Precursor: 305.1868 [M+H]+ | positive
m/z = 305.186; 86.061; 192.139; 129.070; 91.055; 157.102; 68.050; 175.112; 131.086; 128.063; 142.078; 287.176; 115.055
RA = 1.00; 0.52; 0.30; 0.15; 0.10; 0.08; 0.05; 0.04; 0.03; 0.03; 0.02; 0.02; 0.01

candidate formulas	C14H25FN2O4 (-1.0 ppm), C17H24N2O3 (+2.7 ppm), C12H24F4N2O2 (+7.0 ppm), C17H27ClF2 (+8.5 ppm), C14H25F5O (-10.0 ppm); 16 CHNOPSFCl formulas within 10 ppm
formula	C17H24N2O3
fragments	192.139 C12H18NO+; 157.102 C12H13+; 129.070 C10H9+; 91.055 C7H7+; 86.061 C4H8NO+
smiles	O=C(NCC1(c2ccccc2)CCOCC1)C1CC(O)CN1
instrument	Bruker timsTOF Pro 2
collision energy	20/40/60 eV combined
ccs	173.4
